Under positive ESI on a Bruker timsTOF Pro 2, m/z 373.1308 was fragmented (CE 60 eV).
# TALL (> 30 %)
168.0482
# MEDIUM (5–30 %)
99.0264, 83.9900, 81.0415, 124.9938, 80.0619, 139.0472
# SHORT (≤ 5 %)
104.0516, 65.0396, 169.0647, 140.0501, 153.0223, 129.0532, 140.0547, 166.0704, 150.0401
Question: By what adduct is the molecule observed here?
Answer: [M+Na]+
Question: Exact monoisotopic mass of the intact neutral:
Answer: 350.1413
Question: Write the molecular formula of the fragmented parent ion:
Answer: C16H22N4NaO3S+
Question: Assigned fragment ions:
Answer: 168.0482 C8H10NOS+, 83.9900 C3H2NS+, 65.0396 C5H5+
Question: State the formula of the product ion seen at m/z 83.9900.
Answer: C3H2NS+
Question: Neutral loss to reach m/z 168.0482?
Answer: C8H12N3NaO2
Question: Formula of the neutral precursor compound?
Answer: C16H22N4O3S
Question: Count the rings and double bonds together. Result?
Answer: 8
Question: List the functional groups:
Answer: amide, methoxy, pyrrolidine, thiazole
Question: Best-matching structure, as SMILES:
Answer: c1(C)nnc(C2CC(OC)CN2C(=O)c2csc(CC(C)C)n2)o1
